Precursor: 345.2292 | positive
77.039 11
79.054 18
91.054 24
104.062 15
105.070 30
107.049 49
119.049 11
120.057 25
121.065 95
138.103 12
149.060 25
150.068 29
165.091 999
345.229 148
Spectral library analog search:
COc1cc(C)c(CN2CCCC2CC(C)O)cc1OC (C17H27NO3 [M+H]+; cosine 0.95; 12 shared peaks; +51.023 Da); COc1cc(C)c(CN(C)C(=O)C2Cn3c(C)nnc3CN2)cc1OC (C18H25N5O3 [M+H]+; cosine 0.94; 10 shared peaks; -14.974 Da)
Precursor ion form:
[M+H]+
What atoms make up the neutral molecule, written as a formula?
C19H28N4O2
Write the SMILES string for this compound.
COc1cc(C)c(CN(C)Cc2nnc3n2CCCCC3)cc1OC
MS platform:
Bruker timsTOF Pro 2
Which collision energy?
20/40/60 eV combined
CCS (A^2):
175.8
